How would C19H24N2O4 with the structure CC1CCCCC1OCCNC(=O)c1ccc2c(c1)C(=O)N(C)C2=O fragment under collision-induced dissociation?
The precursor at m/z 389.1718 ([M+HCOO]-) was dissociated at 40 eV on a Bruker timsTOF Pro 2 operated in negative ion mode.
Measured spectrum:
111.083 <26> C7H11O-
134.025 <2>
160.041 <100> C9H6NO2-
229.063 <15> C12H9N2O3-
229.070 <5>
343.168 <6> C19H23N2O4-
